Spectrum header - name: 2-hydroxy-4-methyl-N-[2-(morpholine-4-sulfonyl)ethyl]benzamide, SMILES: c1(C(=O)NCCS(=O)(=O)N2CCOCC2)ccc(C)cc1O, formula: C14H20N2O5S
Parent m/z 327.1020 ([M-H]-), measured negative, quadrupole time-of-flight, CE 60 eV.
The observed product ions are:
strong (>30%): 132.046 [C8H6NO-] 107.050 [C7H7O-] 105.034 [C7H5O-]
medium (5-30%): 150.056 [C8H8NO2-] 150.022 [C4H8NO3S-] 120.013 [C3H6NO2S-] 92.027 [C6H4O-] 90.034 [C6H4N-] 64.970 [HO2S-] 63.962 [O2S-]
weak (<5%): 106.043 [C7H6O-] 78.986 [CH3O2S-]
Collision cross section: 170.9
